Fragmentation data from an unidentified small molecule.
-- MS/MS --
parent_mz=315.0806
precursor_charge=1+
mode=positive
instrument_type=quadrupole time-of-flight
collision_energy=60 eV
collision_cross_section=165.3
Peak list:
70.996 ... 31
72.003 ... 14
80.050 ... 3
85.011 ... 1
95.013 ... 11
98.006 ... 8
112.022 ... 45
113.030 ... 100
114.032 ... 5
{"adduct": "[M+H]+", "formula": "C16H14N2O3S", "smiles": "Cc1ncc(COc2ccc(NC(=O)c3ccco3)cc2)s1", "name": "N-{4-[(2-methyl-1,3-thiazol-5-yl)methoxy]phenyl}furan-2-carboxamide"}
